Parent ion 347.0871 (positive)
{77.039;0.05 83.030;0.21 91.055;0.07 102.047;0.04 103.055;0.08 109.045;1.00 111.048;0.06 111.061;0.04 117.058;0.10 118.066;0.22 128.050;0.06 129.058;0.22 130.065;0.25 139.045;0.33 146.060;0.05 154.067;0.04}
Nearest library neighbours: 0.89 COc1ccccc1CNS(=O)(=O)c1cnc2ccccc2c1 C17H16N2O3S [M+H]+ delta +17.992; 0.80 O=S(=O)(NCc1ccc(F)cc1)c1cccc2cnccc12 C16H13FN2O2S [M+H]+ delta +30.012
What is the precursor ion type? [M+H]+
MONOISOTOPIC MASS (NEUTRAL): 346.0787
Proposed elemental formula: C17H15FN2O3S
What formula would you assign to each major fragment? 154.067 C8H9FNO+, 130.065 C9H8N+, 129.058 C9H7N+, 128.050 C9H6N+, 118.066 C8H8N+, 117.058 C8H7N+, 109.045 C7H6F+, 83.030 C5H4F+
Substructure-indicative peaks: 109.045 = fluorobenzyl
Annotated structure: COc1ccc(F)cc1CNS(=O)(=O)c1cnc2ccccc2c1
Instrument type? Bruker timsTOF Pro 2
Energy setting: 60 eV
Collision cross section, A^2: 169.1
